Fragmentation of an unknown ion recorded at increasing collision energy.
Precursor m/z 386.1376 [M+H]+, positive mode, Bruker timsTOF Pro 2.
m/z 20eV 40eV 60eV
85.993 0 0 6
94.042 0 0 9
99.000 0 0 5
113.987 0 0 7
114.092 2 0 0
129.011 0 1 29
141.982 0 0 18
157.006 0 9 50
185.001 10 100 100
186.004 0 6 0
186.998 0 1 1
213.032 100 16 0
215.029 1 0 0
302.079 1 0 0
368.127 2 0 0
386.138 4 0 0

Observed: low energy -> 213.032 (C10H10ClO3+) base peak; high energy -> 185.001 (C8H6ClO3+) base peak.
Q: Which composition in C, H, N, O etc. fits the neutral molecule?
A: C18H24ClNO6
Q: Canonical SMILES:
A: CCOc1c(Cl)cc(C(=O)N(CCC(=O)O)C2CCOCC2)cc1OC
